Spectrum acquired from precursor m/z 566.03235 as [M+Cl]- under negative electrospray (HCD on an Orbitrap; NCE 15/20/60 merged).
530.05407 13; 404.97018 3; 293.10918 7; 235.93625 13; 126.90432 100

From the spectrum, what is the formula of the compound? C21H21F3IN3O2. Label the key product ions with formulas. 530.05407 C21H20F3IN3O2-. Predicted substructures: amide, alcohol, secondary amine, aniline nitrogen, benzene ring, piperidine, aryl fluoride. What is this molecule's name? Cobimetinib. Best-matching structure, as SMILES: O=C(c1ccc(F)c(F)c1Nc1ccc(I)cc1F)N1CC(O)(C2CCCCN2)C1.
